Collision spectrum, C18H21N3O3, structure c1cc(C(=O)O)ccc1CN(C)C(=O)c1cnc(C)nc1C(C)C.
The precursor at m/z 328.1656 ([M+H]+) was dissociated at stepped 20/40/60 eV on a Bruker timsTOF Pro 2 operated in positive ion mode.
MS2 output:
328.1657:100[C18H22N3O3+] 163.0876:39[C9H11N2O+] 310.1565:25[C18H20N3O2+] 135.0451:23[C8H7O2+] 107.0499:22[C7H7O+] 94.0658:11 165.1032:4[C9H13N2O+] 122.0607:4[C7H8NO+] 77.0391:4[C6H5+] 137.0720:3 145.0770:3[C9H9N2+] 121.0764:3[C7H9N2+]
CCS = 177.9
